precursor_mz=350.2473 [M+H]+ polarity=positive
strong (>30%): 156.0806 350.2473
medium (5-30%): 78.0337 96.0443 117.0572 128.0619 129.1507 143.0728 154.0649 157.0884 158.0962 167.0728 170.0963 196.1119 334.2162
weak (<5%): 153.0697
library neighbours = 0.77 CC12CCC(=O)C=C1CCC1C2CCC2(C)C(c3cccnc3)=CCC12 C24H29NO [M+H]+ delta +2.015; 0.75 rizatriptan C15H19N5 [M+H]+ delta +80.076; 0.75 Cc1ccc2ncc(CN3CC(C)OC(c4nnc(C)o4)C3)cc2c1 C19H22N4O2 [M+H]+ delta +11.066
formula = C24H31NO
precursor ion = C24H32NO+
class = Androstane steroids
groups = alcohol, pyridine, steroid-type tetracycle
smiles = CC12CCC(O)CC1=CCC1C2CCC2(C)C(c3cccnc3)=CCC12
name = Abiraterone
instrument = Orbitrap ID-X, MSn scans merged into one pseudo-MS2
collision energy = stepped or merged NCE 20/40/60/75
